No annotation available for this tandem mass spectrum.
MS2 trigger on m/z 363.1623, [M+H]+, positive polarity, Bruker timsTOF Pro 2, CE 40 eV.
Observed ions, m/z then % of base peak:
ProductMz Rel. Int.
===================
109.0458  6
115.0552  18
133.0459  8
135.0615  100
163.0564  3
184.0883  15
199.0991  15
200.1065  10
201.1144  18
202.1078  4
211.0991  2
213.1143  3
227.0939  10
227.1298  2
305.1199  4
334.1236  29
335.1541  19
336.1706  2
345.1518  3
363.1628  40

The [M+H]+ assignment implies a neutral mass of 363.1623 - 1.0073 = 362.1550 Da.
10 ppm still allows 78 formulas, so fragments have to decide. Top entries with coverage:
C18H20F2N4O2 -1.1 ppm, 96%
C21H19FN4O +2.0 ppm, 98%
C11H17F3N10O +3.1 ppm, 99%
Fragment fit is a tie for C21H19FN4O and C11H17F3N10O. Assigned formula C21H19FN4O (+2.0 ppm, RDBE 14).
Observed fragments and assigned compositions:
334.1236 C19H15FN4O+, loss of C2H5
227.0939 C12H11N4O+, loss of C9H9F
135.0615 C9H8F+, loss of C12H12N4O
133.0459 C9H6F+, loss of C12H14N4O
109.0458 C7H6F+, loss of C14H14N4O; fluorobenzyl
Fragmentation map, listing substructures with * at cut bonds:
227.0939 *C(=O)Nc1cccc(-c2nc(C3CC3)n[nH]2)c1
135.0615 *C1(c2cccc(F)c2)CC1
133.0459 *C1(c2cccc(F)c2)CC1
The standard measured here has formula C21H19FN4O and structure O=C(Nc1cccc(-c2nc(C3CC3)n[nH]2)c1)C1(c2cccc(F)c2)CC1.
